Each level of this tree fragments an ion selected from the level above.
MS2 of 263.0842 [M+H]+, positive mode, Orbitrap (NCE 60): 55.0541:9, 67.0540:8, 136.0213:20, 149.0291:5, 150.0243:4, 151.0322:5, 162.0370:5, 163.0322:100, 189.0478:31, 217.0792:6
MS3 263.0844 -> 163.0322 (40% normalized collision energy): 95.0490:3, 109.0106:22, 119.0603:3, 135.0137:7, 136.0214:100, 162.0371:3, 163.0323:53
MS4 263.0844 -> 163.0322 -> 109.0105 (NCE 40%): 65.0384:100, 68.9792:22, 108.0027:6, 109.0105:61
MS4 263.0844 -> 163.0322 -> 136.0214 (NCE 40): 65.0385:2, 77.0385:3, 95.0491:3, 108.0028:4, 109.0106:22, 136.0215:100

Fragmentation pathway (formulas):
C13H15N2O2S+ -(C5H8O2)-> C8H7N2S+ -(C2H2N2)-> C6H5S+
C13H15N2O2S+ -(C5H8O2)-> C8H7N2S+ -(CHN)-> C7H6NS+
Q: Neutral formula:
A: C13H14N2O2S
Q: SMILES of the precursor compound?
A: O=C(O)C1CCN(c2nc3ccccc3s2)CC1
